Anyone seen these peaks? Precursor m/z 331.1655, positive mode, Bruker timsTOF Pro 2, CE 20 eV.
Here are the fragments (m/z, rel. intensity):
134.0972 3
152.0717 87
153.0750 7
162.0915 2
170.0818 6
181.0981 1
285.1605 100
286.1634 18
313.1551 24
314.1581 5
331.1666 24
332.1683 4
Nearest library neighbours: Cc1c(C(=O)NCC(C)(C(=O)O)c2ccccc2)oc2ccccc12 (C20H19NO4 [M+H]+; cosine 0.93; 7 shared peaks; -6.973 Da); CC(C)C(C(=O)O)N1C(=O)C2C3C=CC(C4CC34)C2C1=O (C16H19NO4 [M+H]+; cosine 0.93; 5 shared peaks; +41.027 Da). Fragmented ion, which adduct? [M+H]+. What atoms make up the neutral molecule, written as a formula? C18H22N2O4. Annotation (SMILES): Cc1noc(C(C)C)c1C(=O)NCC(C)(C(=O)O)c1ccccc1.
